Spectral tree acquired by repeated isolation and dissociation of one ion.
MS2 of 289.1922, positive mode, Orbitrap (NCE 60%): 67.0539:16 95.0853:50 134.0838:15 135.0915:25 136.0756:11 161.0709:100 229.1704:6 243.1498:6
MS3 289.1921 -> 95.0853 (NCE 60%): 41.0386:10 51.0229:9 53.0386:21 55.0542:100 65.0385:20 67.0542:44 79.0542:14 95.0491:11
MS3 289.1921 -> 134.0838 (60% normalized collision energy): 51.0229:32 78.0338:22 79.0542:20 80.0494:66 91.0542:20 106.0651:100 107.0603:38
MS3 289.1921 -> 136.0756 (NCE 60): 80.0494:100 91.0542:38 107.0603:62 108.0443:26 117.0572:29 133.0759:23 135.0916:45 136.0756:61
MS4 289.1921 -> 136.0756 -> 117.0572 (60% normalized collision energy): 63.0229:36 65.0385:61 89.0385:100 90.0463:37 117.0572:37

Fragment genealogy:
C17H25N2O2+ -(C10H14N2O2)-> C7H11+
C17H25N2O2+ -(C9H15O2)-> C8H10N2+
C17H25N2O2+ -(C9H15NO)-> C8H10NO+ -(H3O)-> C8H7N+
Adduct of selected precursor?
[M+H]+
Candidate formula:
C17H24N2O2
Assigned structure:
c1nc2c(cc1NC(=O)C1(COC)CCCCC1)CCC2
